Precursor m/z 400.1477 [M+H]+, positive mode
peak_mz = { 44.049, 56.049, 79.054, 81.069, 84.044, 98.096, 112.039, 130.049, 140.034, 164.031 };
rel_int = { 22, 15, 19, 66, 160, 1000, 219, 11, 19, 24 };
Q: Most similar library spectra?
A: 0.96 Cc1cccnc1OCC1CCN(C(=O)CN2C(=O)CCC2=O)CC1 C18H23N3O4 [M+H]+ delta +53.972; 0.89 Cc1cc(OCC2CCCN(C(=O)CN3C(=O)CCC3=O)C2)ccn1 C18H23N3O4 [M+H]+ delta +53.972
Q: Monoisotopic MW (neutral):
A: 399.1406
Q: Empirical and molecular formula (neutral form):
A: C18H20F3N3O4
Q: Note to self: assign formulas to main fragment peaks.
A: 112.039 C5H6NO2+; 98.096 C6H12N+; 84.044 C4H6NO+; 81.069 C6H9+
Q: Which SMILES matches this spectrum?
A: O=C(CN1C(=O)CCC1=O)N1CCC(COc2cccc(C(F)(F)F)n2)CC1
Q: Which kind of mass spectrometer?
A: Orbitrap ID-X
Q: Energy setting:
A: NCE 60
